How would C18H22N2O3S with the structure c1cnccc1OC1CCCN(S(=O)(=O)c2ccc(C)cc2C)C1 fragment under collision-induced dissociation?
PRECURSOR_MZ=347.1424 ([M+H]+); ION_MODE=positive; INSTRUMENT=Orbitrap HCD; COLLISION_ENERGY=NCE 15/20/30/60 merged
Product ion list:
big peaks | 105.069, 252.105
mid-size peaks | 123.080, 133.076, 169.032, 198.058, 347.143
small peaks | 82.065
